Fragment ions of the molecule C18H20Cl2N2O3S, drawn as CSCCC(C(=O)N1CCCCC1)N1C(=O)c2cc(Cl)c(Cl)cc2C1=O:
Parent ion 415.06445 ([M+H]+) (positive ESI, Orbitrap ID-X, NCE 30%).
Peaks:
strong (>30%): 61.01044 [C2H5S+]
medium (5-30%): 86.09615 [C5H12N+] 253.97693 [C11H6Cl2NO2+] 301.98047 [C12H10Cl2NO2S+] 367.06107 [C17H17Cl2N2O3+]
weak (<5%): 119.08531
